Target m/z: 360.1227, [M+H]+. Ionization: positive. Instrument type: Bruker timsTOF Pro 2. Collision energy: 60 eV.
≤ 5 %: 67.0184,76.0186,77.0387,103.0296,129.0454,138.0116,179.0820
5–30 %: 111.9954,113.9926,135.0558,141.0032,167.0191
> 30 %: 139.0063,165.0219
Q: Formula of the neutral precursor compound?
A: C17H18ClN5O2
Q: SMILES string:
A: c1cc(Cl)cn2cc(CNC(=O)c3n[nH]c4c3CC(C)OC4C)nc12
